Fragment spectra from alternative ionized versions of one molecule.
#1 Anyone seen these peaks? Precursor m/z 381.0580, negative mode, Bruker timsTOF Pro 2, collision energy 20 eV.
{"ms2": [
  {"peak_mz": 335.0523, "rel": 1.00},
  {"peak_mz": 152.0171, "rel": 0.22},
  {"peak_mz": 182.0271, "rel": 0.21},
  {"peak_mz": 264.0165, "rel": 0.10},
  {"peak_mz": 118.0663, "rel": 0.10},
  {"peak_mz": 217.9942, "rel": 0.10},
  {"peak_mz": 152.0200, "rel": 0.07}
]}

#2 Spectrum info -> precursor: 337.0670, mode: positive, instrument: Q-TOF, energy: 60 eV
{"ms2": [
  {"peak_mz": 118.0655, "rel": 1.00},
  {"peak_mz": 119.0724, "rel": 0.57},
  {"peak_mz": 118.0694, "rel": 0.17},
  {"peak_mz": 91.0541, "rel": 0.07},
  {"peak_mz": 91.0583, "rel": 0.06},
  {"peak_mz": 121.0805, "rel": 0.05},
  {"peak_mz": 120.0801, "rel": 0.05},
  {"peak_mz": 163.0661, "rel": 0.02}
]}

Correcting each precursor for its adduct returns 336.0598 from 381.0580 as [M+HCOO]-, 336.0597 from 337.0670 as [M+H]+.
1. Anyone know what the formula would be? C15H16N2O3S2
2. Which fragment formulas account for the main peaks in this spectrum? from the [M+HCOO]- precursor, 335.0523 C15H15N2O3S2-; 264.0165 C12H10NO2S2-; 182.0271 C8H8NO2S-; 152.0171 C7H6NOS-; 118.0663 C8H8N-
3. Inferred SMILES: CC(=O)NCc1ccc(S(=O)(=O)N2CCc3ccccc32)s1
